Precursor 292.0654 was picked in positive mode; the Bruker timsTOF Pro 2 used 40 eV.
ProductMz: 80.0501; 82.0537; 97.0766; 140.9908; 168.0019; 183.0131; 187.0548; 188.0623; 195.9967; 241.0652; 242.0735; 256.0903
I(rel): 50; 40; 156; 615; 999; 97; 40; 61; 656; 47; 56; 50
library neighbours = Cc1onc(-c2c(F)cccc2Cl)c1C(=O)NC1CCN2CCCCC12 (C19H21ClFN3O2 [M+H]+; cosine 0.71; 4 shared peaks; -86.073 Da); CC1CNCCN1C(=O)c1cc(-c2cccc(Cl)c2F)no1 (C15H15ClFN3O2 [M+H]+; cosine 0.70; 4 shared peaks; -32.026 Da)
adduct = [M+H]+
formula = C14H11ClFN3O
rdbe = 10
smiles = Fc1ccc2[nH]c(-c3nc(CC4CC4)no3)c(Cl)c2c1
